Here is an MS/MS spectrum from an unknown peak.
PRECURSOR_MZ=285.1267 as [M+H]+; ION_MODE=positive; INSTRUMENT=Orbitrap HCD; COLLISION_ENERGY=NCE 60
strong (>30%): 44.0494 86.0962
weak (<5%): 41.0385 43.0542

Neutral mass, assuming [M+H]+: 285.1267 - 1.0073 = 284.1194 Da.
formula_candidates=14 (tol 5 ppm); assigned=C13H20N2O3S; error=-0.1 ppm; rdbe=5
Fragments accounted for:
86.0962 C5H12N+, loss of C8H9NO3S
44.0494 C2H6N+, loss of C11H15NO3S
43.0542 C3H7+, loss of C10H14N2O3S
41.0385 C3H5+, loss of C10H16N2O3S
Observed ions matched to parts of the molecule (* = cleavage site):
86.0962 *C(C)NCCC
Class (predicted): Thiophenes / Thiophene carboxylic acids and derivatives
This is Articaine (C13H20N2O3S): CCCNC(C)C(=O)Nc1c(C)csc1C(=O)OC
